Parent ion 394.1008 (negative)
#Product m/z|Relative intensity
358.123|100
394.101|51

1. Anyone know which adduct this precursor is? [M+Cl]-
2. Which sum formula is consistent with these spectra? C18H21N3O3S
3. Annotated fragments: 358.123 C18H20N3O3S-
4. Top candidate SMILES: N(C)(c1ccccc1)c1ccc(C(=O)NC2CCS(=O)(=O)CC2)cn1
5. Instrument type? Orbitrap ID-X
6. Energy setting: merged NCE 15/20/60
